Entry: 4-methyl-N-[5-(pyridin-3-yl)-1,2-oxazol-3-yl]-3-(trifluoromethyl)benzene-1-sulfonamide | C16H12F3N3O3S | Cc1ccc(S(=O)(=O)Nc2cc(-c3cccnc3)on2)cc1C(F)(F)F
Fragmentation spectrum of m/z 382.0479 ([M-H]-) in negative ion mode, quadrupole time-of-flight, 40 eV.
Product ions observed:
mz,intensity
117.0462,7
159.0432,100
175.0377,4
207.0100,3
223.0054,39
382.0498,6
